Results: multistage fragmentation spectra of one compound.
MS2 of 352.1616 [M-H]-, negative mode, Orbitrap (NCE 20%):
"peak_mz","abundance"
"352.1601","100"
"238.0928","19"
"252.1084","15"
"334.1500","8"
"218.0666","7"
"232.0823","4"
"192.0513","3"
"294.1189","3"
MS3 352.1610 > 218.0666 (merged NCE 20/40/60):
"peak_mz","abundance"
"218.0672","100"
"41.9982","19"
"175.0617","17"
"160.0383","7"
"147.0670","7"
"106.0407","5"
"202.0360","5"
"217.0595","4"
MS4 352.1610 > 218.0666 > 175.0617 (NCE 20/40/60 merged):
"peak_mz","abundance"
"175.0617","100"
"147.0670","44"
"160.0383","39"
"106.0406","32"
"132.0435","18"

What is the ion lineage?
C15H22N5O5- -(C6H14O3)-> C9H8N5O2- -(CHNO)-> C8H7N4O-
Which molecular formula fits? C15H23N5O5
Give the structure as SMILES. C=CCOCC(O)Cn1c(NCC(C)O)nc2c1c(=O)[nH]c(=O)n2C
